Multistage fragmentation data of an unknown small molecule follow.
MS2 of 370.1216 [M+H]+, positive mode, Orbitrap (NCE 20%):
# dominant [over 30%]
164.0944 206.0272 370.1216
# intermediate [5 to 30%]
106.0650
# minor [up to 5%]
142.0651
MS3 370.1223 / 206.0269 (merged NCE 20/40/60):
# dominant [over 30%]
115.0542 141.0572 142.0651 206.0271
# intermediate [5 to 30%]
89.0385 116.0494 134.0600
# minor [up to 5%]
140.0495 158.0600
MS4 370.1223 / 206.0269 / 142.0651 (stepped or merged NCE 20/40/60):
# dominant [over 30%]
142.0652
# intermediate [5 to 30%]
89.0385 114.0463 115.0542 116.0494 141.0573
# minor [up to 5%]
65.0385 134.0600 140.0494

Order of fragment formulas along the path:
C19H20N3O3S+, minus C9H12N2O gives C10H8NO2S+, minus O2S gives C10H8N+
Q: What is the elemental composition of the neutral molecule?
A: C19H19N3O3S
Q: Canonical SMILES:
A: CNC(=O)Cc1ccc(NS(=O)(=O)c2c(C)ccc3cccnc23)cc1
